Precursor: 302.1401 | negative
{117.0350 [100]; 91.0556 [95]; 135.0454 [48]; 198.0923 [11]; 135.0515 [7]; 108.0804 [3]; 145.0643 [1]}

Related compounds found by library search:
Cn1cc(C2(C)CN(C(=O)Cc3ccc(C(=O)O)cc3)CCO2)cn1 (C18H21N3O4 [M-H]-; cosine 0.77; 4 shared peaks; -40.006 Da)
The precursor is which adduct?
[M-H]-
Calculate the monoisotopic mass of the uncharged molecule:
303.1471
Candidate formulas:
C8H23FN5O4P (+0.7 ppm), C17H21NO4 (+1.0 ppm), C12H21F4NO3 (+5.3 ppm); 23 CHNOPSFCl formulas within 10 ppm
Formula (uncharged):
C17H21NO4
Structural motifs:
carboxylic acid; amide; methoxy; benzene ring
Tentative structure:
COC1CC(NC(=O)Cc2cccc(C(=O)O)c2)C12CCC2
MS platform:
Bruker timsTOF Pro 2
Which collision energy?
40 eV
CCS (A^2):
180.3
